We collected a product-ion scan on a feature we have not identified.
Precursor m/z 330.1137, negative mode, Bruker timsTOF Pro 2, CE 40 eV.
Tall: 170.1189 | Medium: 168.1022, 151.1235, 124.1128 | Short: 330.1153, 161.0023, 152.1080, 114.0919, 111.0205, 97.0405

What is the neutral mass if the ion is [M-H]-? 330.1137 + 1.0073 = 331.1210 Da.
Accurate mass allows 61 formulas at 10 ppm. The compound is C13H21N3O5S (+2.4 ppm, 5 rings plus double bonds).
Identify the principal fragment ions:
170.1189 C9H16NO2-, loss of C4H4N2O3S
168.1022 C9H14NO2-, loss of C4H6N2O3S
152.1080 C9H14NO-, loss of C4H6N2O4S
124.1128 C8H14N-, loss of C5H6N2O5S
These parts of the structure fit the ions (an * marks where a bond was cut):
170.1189 *N1CCCCC1CCCC(=O)O
168.1022 *N1CCCCC1CCCC(=O)O
152.1080 *C(=O)CCCC1CCCCN1*
124.1128 *CCCC1CCCCN1*
Answer: 4-{1-[(3-amino-5-methyl-1,2-oxazol-4-yl)sulfonyl]piperidin-2-yl}butanoic acid; C13H21N3O5S; Cc1onc(N)c1S(=O)(=O)N1CCCCC1CCCC(=O)O
